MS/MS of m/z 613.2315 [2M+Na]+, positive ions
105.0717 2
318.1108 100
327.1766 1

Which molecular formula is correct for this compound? C18H17NO3. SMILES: Cc1ccc(CN(Cc2ccco2)C(=O)c2ccco2)cc1. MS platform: Bruker timsTOF Pro 2. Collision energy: 60 eV. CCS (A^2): 250.2.
